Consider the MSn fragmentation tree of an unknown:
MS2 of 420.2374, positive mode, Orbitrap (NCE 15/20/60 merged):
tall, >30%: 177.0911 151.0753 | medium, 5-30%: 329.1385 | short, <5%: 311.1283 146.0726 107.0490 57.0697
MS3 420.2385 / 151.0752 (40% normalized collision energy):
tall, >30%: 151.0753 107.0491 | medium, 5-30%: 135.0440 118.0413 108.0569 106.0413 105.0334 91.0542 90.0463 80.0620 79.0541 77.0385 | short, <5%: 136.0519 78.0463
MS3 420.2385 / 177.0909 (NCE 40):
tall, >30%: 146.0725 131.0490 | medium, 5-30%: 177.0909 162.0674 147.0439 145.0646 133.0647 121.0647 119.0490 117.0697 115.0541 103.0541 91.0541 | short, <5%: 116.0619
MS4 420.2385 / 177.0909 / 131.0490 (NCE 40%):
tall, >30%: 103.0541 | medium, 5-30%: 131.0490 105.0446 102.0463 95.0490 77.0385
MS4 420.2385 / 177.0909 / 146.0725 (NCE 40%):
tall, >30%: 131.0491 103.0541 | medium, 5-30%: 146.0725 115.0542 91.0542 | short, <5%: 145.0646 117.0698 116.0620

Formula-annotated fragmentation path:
C23H34NO6+, minus C14H23NO4 gives C9H11O2+
C23H34NO6+, minus C12H21NO4 gives C11H13O2+, minus C2H6O gives C9H7O+
C23H34NO6+, minus C12H21NO4 gives C11H13O2+, minus CH3O gives C10H10O+
adduct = [M+NH4]+
formula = C23H30O6
smiles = COc1ccc(CCC(O)c2cccc(OCC(=O)OC(C)(C)C)c2)cc1OC
